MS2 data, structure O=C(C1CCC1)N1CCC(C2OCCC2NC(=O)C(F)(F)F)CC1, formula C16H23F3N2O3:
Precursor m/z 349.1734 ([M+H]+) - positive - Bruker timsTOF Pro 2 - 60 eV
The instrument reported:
140.0328 100; 110.0977 88; 267.1338 41; 91.0551 37; 82.0663 32; 79.0555 28; 192.0649 20; 136.1142 17; 154.1237 13; 93.0155 13; 152.0338 12; 77.0403 11; 182.0417 10; 81.0721 10; 108.0822 9; 105.0714 9
Collision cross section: 253.1
